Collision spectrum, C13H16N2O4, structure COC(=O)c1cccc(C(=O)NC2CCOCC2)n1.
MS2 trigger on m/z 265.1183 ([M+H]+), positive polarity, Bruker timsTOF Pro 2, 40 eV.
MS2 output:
large (above 30% of base peak) | 136.0398 [C7H6NO2+]
medium (5-30%) | 92.0499 [C6H6N+]; 104.0137 [C6H2NO+]; 121.0401 [C6H5N2O+]; 122.0241 [C6H4NO2+]; 149.0353 [C7H5N2O2+]; 164.0343 [C8H6NO3+]
small (below 5%) | 78.0348 [C5H4N+]
